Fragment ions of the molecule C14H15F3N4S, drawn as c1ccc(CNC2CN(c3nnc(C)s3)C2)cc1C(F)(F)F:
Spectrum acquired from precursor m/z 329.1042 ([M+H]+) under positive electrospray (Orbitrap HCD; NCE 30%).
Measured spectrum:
Medium [5-30%]: 81.0333 / 86.0057 / 113.0166 / 116.0276 / 142.0433 / 164.0163 / 206.0268
Large [>30%]: 128.0275 / 154.0431 / 159.0415 / 214.0836 / 329.1039
